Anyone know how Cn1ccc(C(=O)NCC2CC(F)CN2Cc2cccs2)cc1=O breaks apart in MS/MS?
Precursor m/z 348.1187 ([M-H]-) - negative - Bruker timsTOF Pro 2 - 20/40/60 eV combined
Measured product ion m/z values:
108.045:9 164.056:12 328.112:100 329.126:7 348.121:15
